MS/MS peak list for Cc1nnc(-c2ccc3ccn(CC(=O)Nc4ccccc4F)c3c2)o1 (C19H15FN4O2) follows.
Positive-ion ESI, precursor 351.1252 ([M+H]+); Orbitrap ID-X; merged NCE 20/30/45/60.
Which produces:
tall at m/z 212.082 [C12H10N3O+] 351.125 [C19H16FN4O2+] 295.088.
medium at m/z 129.057 171.055 [C10H7N2O+] 143.060 [C9H7N2+] 219.092 [C15H11N2+] 134.060 [C8H8NO+] 128.049 [C9H6N+] 155.060 [C10H7N2+].
short at m/z 239.098 [C15H12FN2+] 169.076 211.079 161.047.
